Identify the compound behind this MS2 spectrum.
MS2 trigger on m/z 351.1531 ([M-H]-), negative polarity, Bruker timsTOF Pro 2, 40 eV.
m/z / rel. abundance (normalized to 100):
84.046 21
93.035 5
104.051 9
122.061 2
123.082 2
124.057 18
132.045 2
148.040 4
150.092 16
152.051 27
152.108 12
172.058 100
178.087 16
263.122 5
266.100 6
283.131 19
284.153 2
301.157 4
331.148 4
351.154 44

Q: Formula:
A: C18H22F2N2O3
Q: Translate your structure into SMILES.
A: Cc1ccc(NC(=O)C2CCN(C(=O)C3CC3)CC2)cc1OC(F)F
